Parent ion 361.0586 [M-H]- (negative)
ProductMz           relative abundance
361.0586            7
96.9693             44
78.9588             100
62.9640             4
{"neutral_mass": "362.0668", "formula": "C16H15N2O6P", "groups": "imide, phosphate, urea, benzene ring", "smiles": "O=C1NC(c2ccccc2)(c2ccccc2)C(=O)N1COP(=O)(O)O", "name": "Fosphenytoin", "instrument": "Orbitrap ID-X, MSn scans merged into one pseudo-MS2", "collision_energy": "NCE 15/20/30/40/60 merged"}
